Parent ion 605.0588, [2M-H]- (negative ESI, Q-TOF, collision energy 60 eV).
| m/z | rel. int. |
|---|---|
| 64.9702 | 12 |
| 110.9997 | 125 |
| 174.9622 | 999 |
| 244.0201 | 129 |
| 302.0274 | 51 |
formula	C12H14ClNO4S
smiles	O=C(O)CN(CC1CC1)S(=O)(=O)c1cccc(Cl)c1
